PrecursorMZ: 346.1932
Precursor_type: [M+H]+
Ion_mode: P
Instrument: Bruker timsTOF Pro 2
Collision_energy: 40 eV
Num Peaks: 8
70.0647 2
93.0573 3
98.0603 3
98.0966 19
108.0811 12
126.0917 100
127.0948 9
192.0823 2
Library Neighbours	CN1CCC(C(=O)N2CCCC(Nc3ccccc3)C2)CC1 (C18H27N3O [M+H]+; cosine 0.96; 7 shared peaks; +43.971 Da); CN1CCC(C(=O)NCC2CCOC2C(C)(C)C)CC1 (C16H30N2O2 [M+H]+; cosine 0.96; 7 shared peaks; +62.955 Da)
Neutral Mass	345.1853
Candidate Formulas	C11H26ClF2N7O (+1.1 ppm), C19H24FN3O2 (+1.9 ppm), C14H30F2NO4P (-6.2 ppm), C15H20FN9 (+9.7 ppm), C24H24FN (-9.7 ppm); 41 CHNOPSFCl formulas within 10 ppm
Formula	C19H24FN3O2
Precursor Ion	C19H25FN3O2+
Fragments	126.0917 C7H12NO+, 108.0811 C7H10N+, 98.0966 C6H12N+
Groups	amide; tertiary amine; benzene ring; piperidine; aryl fluoride
Smiles	CN1CCC(C(=O)N2CCCC(c3nc4ccc(F)cc4o3)C2)CC1
